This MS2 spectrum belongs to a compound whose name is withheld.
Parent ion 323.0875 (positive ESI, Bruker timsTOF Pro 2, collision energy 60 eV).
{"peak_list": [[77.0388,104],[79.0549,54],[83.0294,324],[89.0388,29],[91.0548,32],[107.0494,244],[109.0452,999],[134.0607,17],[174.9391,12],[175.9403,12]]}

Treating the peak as [M+H]+ leaves a neutral of 323.0875 - 1.0073 = 322.0802 Da.
Mass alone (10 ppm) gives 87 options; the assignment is C12H16F2N2O4S, error +1.1 ppm, RDBE 5.
Assigned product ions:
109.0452 C7H6F+, loss of C5H11FN2O4S
107.0494 C7H7O+, loss of C5H10F2N2O3S
91.0548 C7H7+, loss of C5H10F2N2O4S; benzyl/tropylium
77.0388 C6H5+, loss of C6H12F2N2O4S; phenyl
Explained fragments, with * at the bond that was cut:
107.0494 *Cc1ccccc1O*
91.0548 *Cc1ccccc1*
77.0388 *c1ccccc1*
Solution: N-{[2-(difluoromethoxy)phenyl]methyl}morpholine-4-sulfonamide (C12H16F2N2O4S), SMILES O=S(=O)(NCc1ccccc1OC(F)F)N1CCOCC1.
